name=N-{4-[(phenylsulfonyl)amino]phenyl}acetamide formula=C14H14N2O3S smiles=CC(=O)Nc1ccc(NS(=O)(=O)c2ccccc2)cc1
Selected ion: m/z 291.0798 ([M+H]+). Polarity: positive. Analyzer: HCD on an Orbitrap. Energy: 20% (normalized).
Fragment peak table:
107.060 <1.00>, 149.071 <0.66>, 150.078 <0.05>, 291.081 <0.09>.
